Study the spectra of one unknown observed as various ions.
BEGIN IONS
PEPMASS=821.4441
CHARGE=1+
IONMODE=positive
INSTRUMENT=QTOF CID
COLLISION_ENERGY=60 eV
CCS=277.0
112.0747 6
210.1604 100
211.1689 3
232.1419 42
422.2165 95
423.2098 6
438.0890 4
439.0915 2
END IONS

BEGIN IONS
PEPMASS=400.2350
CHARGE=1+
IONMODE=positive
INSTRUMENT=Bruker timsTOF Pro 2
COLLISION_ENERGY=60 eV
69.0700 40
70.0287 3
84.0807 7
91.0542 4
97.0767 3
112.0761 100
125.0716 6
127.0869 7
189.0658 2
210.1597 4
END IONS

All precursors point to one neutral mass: 399.2274 from 821.4441 as [2M+Na]+; 399.2277 from 400.2350 as [M+H]+.
1. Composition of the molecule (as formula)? C21H29N5O3
2. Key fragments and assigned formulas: from the [2M+Na]+ precursor, 422.2165 C21H29N5NaO3+, 232.1419 C11H19N3NaO+, 210.1604 C11H20N3O+, 112.0747 C6H10NO+
3. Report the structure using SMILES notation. COc1cc(-c2noc(CN3CCN(C(=O)N4CCCCC4)CC3)n2)ccc1C
